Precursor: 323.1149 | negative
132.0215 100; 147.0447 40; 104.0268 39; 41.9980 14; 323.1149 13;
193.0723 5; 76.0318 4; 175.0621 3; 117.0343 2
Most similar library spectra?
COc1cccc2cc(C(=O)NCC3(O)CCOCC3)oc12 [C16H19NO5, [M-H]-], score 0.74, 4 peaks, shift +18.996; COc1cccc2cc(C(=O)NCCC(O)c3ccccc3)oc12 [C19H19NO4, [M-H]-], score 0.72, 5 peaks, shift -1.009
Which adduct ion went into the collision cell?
[M-H]-
Formula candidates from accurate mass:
C17H16N4O3 (-0.2 ppm), C16H24Cl2F2 (-0.4 ppm), C11H21ClF4N2O2 (-1.8 ppm), C11H22Cl2N6O (-3.2 ppm); 25 CHNOPSFCl formulas within 5 ppm
Formula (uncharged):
C17H16N4O3
Precursor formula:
C17H15N4O3-
Q: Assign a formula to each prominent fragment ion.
147.0447 C9H7O2-, 132.0215 C8H4O2-, 104.0268 C7H4O-
Functional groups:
amide, methoxy, benzene ring, furan
Assigned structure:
COc1cccc2cc(C(=O)NC3CN(c4cnccn4)C3)oc12
MS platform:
Orbitrap ID-X, MSn scans merged into one pseudo-MS2
Which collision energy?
stepped or merged NCE 20/30/40/60
